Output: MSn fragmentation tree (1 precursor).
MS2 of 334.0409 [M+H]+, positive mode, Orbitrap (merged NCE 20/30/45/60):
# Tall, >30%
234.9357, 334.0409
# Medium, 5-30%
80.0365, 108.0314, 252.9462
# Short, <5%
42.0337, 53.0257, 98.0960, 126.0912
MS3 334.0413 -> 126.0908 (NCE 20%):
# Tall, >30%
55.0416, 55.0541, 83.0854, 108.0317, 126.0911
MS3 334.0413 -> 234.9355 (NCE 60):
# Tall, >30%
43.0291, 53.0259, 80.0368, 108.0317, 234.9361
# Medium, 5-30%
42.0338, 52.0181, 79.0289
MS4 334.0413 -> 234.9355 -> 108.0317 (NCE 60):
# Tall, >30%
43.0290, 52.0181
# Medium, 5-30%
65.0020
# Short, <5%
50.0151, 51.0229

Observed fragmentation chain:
C11H17IN3O+ -(C4H5IN2)-> C7H12NO+
C11H17IN3O+ -(C6H13N)-> C5H4IN2O+ -(I)-> C5H4N2O+
1. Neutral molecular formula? C11H16IN3O
2. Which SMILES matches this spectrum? Ic1cn(C)nc1C(=O)N1CCCC(C)C1
